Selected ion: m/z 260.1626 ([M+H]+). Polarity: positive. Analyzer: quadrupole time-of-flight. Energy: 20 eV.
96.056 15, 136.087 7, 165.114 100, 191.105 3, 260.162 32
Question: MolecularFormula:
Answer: C12H17N7
Question: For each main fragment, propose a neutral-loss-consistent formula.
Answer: 165.114 C8H13N4+, 136.087 C7H10N3+, 96.056 C4H6N3+
Question: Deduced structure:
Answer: Cn1ncc(CN2CCCC2c2ccc(N)nn2)n1
